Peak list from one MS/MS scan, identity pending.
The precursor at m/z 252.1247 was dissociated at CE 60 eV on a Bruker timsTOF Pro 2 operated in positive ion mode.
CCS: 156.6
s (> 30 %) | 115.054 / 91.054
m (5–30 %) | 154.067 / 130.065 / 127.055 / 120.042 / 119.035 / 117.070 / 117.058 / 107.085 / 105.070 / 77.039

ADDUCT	[M+H]+
NEUTRAL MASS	251.1171
FRAGMENTS	115.054 C9H7+, 105.070 C8H9+, 91.054 C7H7+
DIAGNOSTIC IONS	91.054 = benzyl/tropylium, 77.039 = phenyl
FORMULA	C14H13N5
GROUPS	aniline nitrogen; benzene ring; pyrazole; pyrimidine
SMILES	Cc1ccc2c(c1)CN(c1ncnc3[nH]ncc13)C2
